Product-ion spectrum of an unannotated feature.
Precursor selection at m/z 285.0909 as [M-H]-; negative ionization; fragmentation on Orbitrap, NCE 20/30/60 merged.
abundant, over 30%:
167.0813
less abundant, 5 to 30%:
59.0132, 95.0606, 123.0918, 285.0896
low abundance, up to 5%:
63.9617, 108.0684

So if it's [M-H]-, the molecule itself is 285.0909 + 1.0073 = 286.0982 Da.
20 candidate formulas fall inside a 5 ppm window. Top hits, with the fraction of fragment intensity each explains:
C7H19ClN6O2S +1.1 ppm, 100%
C9H16F2N2O6 +1.9 ppm, 22%
C12H18N2O4S -1.9 ppm, 100%
C10H12F2N6O2 -2.8 ppm, 98%
C11H16FN4O2P -4.6 ppm, 98%
The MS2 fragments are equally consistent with C12H18N2O4S and with C7H19ClN6O2S; C12H18N2O4S is the formula (-1.9 ppm, RDBE 5).
Proposed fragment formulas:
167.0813 C8H11N2O2-, loss of C4H6O2S
123.0918 C7H11N2-, loss of C5H6O4S
95.0606 C5H7N2-, loss of C7H10O4S
59.0132 C2H3O2-, loss of C10H14N2O2S; acetate or sugar cross-ring ion
Annotation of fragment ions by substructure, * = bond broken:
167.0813 *n1nc(C)c(CCC(=O)O)c1C
123.0918 *CCc1c(C)nn(*)c1C
95.0606 *c1c(C)nn(*)c1C
59.0132 *CC(=O)O
Correct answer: Cc1nn(C2CCS(=O)(=O)C2)c(C)c1CCC(=O)O with formula C12H18N2O4S
